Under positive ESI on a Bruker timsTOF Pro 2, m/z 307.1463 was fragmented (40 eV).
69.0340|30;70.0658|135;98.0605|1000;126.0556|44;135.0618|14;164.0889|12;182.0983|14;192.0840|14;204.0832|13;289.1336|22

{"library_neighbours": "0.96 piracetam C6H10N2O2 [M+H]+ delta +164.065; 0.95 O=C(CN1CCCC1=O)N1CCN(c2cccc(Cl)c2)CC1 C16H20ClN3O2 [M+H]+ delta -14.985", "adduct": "[M+H]+", "formula": "C16H19FN2O3", "fragments": "98.0605 C5H8NO+, 70.0658 C4H8N+, 69.0340 C4H5O+", "diagnostic_ions": "70.0658 = pyrrolinium (proline/pyrrolidine immonium)", "smiles": "c1(F)ccc(C2CN(C(=O)CN3CCCC3=O)CCO2)cc1"}
